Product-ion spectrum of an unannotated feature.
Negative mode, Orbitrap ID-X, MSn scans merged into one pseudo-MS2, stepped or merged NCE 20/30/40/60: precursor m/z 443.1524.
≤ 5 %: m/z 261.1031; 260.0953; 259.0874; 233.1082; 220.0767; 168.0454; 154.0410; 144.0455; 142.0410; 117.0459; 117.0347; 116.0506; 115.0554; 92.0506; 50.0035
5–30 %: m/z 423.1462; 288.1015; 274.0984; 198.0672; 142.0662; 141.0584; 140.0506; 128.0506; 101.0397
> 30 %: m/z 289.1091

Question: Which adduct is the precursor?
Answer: [M-H]-
Question: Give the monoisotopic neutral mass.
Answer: 444.1598
Question: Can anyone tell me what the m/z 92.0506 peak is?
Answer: C6H6N-
Question: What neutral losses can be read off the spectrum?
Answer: FH (hydrogen fluoride) to 423.1462
Question: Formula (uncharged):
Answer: C25H21FN4O3
Question: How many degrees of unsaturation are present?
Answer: 17
Question: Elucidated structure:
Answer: COc1cccc(C(=O)NN=C(c2ccccc2F)c2c(C)[nH]n(-c3ccccc3)c2=O)c1
Question: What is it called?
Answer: N'-[(2-fluorophenyl)(5-hydroxy-3-methyl-1-phenyl-1H-pyrazol-4-yl)methylene]-3-methoxybenzohydrazide
